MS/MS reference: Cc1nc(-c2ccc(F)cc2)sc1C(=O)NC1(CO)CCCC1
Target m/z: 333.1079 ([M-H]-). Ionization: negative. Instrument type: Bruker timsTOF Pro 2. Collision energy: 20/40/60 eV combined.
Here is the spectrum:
[333.107|100;192.029|100;140.071|79;70.995|46]
